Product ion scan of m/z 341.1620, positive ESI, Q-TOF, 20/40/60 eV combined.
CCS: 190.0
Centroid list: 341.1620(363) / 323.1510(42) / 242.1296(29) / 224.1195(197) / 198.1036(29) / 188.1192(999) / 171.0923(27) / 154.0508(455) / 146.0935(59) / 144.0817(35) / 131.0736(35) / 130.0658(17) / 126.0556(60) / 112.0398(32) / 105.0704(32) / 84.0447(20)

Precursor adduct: [M+H]+. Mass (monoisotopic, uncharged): 340.1535. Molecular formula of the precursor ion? C18H21N4O3+. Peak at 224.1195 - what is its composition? C14H14N3+. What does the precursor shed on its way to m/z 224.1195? C4H7NO3. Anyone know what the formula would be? C18H20N4O3. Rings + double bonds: 11. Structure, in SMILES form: O=C1CCC(=O)N1CCC(=O)Nc1cc(-c2cc(C)cc(C)c2)n[nH]1.
